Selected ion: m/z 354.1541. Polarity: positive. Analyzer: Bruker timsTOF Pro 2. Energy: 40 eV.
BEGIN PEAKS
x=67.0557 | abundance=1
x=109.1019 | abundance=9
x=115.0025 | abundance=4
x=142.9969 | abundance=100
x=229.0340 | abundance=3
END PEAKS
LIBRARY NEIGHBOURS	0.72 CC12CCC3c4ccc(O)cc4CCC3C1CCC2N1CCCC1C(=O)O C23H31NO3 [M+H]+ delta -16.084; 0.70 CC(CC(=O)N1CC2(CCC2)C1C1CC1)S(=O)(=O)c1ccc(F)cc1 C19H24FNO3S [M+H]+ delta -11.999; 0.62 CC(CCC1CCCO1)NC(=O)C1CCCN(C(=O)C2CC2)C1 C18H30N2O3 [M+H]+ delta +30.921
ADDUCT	[M+H]+
FORMULA	C18H24FNO3S
PRECURSOR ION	C18H25FNO3S+
FRAGMENTS	142.9969 C6H4FOS+, 115.0025 C5H4FS+, 109.1019 C8H13+
SMILES	CC(CS(=O)(=O)c1ccc(F)cc1)C(=O)NCCC1=CCCCC1
